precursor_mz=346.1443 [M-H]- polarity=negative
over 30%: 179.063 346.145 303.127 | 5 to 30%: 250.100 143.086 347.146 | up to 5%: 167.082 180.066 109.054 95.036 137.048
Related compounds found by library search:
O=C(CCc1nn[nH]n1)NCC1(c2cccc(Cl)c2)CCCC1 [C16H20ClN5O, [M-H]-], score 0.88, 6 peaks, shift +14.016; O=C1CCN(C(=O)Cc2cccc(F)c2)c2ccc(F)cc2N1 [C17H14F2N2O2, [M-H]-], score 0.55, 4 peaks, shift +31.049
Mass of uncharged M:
347.1513
What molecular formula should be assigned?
C17H22ClN5O
Determine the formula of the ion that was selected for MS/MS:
C17H21ClN5O-
Interpreted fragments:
250.100 C14H17ClNO-; 179.063 C11H12Cl-; 167.082 C6H9N5O-; 143.086 C11H11-
Candidate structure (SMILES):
O=C(CCCc1nnn[nH]1)NCC1(c2cccc(Cl)c2)CCCC1
Instrument:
Bruker timsTOF Pro 2
Which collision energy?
40 eV
Collision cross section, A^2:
185.3
